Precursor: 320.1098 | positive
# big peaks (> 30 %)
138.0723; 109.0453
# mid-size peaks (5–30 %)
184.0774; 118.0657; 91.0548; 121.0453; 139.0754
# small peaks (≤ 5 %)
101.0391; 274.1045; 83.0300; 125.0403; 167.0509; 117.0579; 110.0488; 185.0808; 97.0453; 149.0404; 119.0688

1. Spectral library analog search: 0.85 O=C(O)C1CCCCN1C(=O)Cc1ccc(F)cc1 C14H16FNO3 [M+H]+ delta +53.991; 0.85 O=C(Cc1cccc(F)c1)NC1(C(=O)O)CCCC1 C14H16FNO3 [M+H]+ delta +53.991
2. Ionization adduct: [M+H]+
3. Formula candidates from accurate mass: C17H15F2NO3 (+1.6 ppm), C10H23FNO5PS (+2.1 ppm), C11H17N3O8 (+3.0 ppm), C12H16ClF2N5O (+4.3 ppm); 57 CHNOPSFCl formulas within 10 ppm
4. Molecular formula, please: C17H15F2NO3
5. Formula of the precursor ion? C17H16F2NO3+
6. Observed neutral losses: CH2O2 (formic acid (or H2O + CO)) to 274.1045
7. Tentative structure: C(Cc1ccc(F)cc1)(NC(=O)Cc1cccc(F)c1)C(=O)O
8. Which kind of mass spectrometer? Bruker timsTOF Pro 2
9. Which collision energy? 20/40/60 eV combined
10. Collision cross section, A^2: 165.9
